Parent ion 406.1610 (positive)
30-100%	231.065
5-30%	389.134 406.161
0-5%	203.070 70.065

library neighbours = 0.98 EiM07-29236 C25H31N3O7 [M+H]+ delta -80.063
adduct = [M+H]+
formula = C19H23N3O7
fragments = 389.134 C19H21N2O7+; 231.065 C13H11O4+; 203.070 C12H11O3+
neutral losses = H3N (ammonia) to 389.134
class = Carboxylic acids and derivatives / Amino acids, peptides, and analogues
name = EiM07-28518
smiles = C(=O)(Cc1c(C)c2c(O)cc(C)cc2oc1=O)NC(CCCNC(N)=O)C(=O)O
instrument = Orbitrap ID-X
collision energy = NCE 15
